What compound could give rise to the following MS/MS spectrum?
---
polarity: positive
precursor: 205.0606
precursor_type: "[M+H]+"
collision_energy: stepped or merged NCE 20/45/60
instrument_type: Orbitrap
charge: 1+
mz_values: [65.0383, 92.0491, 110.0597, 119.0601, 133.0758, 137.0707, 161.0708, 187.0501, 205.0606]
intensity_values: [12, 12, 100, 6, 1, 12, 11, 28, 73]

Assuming [M+H]+, what neutral mass results? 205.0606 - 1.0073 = 204.0533 Da.
5 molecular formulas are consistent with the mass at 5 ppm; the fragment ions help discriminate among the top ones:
C8H10F2N2S +0.2 ppm, 17%
C10H8N2O3 -0.8 ppm, 100%
C7H12ClF3O +2.2 ppm, 0%
C5H9ClN6O +3.4 ppm, 7%
C8H10F2N2S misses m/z 187.0501; C10H8N2O3 gets it as C10H7N2O2+.
The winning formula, C10H8N2O3, shows a -0.8 ppm deviation and RDBE 8.
Peak-by-peak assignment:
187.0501 C10H7N2O2+, loss of water (H2O)
161.0708 C9H9N2O+, loss of carbon dioxide (CO2)
119.0601 C7H7N2+, loss of C3H2O3
Candidate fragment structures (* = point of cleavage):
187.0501 *C(=O)c1cnc2c(C)cccn2c1=O
161.0708 *c1cnc2c(C)cccn2c1=O
Identification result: 9-METHYL-4-OXO-4H-PYRIDO[1,2-A]PYRIMIDINE-3-CARBOXYLIC ACID (C10H8N2O3) with SMILES Cc1cccn2c(=O)c(C(=O)O)cnc12.
